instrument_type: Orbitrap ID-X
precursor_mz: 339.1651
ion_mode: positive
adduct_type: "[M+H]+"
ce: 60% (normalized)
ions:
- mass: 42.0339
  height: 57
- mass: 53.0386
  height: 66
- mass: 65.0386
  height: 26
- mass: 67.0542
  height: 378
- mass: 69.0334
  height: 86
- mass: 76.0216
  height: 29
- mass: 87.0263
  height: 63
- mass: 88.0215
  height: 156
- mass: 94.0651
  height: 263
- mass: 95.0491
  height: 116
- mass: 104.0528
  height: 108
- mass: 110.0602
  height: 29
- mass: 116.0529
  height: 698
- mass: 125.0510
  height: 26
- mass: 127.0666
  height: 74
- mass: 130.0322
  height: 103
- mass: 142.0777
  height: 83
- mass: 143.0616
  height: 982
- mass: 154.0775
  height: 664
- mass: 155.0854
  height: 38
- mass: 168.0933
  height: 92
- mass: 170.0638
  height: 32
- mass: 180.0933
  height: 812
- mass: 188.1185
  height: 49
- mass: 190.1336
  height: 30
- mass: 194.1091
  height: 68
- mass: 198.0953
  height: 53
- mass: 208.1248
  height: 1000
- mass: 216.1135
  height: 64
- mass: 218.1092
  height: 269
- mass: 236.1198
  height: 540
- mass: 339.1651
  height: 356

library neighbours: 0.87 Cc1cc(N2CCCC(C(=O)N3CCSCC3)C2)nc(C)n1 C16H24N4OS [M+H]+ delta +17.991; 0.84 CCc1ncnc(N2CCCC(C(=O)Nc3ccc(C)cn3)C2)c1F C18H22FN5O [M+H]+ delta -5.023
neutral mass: 338.1577
formula: C16H23FN4OS
rdbe: 7
smiles: c1(CC)ncnc(N2CCCC(C(=O)N3CCSCC3)C2)c1F
name: 4-[1-(6-ethyl-5-fluoropyrimidin-4-yl)piperidine-3-carbonyl]thiomorpholine
